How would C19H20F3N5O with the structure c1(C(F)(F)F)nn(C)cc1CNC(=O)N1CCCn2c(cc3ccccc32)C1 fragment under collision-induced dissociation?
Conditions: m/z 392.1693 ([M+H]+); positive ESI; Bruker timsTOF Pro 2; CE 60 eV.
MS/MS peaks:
high: 144.081 / 163.049
mid: 115.055 / 117.070 / 130.067 / 143.073 / 170.097
low: 127.055 / 128.050 / 134.021 / 154.066 / 197.108
